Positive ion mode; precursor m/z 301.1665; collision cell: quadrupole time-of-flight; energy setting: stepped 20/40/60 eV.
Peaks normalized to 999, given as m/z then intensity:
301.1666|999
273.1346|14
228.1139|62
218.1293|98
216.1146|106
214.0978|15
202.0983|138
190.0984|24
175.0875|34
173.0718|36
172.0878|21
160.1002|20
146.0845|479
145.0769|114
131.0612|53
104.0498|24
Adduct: [M+H]+
Formula: C16H20N4O2
Smiles: C(=O)(c1ccc2nc(C)n(C)c2c1)N(CC)C1CCNC1=O
